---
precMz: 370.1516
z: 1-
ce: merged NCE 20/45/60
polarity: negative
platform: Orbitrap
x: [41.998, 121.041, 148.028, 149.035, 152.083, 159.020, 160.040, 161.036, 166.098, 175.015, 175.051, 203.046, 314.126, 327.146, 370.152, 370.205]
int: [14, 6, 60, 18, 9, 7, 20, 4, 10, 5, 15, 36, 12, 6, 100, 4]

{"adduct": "[M-H]-", "formula": "C18H21N5O4", "diagnostic_ions": "41.998 = cyanate", "rdbe": "11", "smiles": "Cc1noc(C2CCN(C(=O)Nc3ccc4c(c3)NC(=O)C(C)O4)CC2)n1"}
